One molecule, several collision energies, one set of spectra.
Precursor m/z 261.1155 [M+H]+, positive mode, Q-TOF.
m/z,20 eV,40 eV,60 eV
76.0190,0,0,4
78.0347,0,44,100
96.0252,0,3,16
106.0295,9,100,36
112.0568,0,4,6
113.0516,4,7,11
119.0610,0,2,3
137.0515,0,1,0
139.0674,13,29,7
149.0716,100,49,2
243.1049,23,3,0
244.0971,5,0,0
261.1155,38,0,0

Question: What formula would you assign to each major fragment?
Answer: 243.1049 C13H12FN4+, 149.0716 C8H9N2O+, 139.0674 C7H8FN2+, 113.0516 C5H6FN2+, 106.0295 C6H4NO+, 96.0252 C5H3FN+
Question: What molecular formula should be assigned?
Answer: C13H13FN4O
Question: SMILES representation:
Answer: O=C(NCCNc1ncccc1F)c1cccnc1
Question: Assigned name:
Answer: N-{2-[(3-fluoropyridin-2-yl)amino]ethyl}pyridine-3-carboxamide
